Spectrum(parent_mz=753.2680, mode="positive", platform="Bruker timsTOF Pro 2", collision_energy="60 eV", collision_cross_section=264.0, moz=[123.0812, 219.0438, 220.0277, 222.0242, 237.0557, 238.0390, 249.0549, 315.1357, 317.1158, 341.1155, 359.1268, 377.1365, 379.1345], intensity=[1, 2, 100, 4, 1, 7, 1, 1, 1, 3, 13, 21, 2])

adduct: [2M+H]+
formula: C18H21ClN4O3
fragments: 359.1268 C18H20ClN4O2+; 220.0277 C10H7ClN3O+
smiles: Cc1nc(C(=O)N2CCCCC2CCC(=O)O)nn1-c1ccccc1Cl
